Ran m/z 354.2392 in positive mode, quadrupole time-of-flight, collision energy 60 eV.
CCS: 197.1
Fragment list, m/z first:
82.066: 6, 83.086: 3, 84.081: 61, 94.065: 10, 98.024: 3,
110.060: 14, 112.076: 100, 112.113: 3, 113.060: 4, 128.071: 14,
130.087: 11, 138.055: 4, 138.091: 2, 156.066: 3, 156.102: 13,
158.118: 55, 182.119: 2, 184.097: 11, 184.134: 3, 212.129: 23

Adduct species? [M+H]+. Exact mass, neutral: 353.2315. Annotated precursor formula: C18H32N3O4+. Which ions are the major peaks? 212.129 C11H18NO3+, 158.118 C8H16NO2+, 128.071 C6H10NO2+, 112.076 C6H10NO+, 84.081 C5H10N+. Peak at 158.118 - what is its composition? C8H16NO2+. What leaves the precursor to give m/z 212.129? C7H14N2O. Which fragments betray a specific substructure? 84.081 = tetrahydropyridinium (piperidine type). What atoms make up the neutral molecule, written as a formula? C18H31N3O4. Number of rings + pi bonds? 5. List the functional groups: ester, amide, urea, piperidine. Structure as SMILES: CCOC(=O)C1CCN(C(=O)CCNC(=O)NC2CCCCC2)CC1.
